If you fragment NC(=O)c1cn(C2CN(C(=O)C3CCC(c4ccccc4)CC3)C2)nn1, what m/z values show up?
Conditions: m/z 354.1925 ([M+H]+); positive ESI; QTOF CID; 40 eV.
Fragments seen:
strong (>30%): 91.055 [C7H7+]
medium (5-30%): 159.118 [C12H15+] 81.071 [C6H9+] 117.071 [C9H9+]
Ion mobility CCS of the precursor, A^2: 199.9
